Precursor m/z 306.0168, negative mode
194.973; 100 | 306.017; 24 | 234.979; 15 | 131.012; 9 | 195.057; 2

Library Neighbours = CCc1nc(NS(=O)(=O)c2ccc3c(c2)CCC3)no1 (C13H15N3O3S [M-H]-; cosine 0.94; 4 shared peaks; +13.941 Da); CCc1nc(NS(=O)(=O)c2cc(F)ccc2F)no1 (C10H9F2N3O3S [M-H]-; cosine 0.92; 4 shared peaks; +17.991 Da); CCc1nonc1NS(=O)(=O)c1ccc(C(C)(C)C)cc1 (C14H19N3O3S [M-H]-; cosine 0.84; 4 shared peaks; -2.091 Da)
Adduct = [M-H]-
Formula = C10H8F3N3O3S
Fragments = 194.973 C6H2F3O2S-; 131.012 C6H2F3-
Smiles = CCc1nc(NS(=O)(=O)c2cc(F)c(F)c(F)c2)no1
Instrument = Bruker timsTOF Pro 2
Collision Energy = 20 eV
Ccs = 158.7
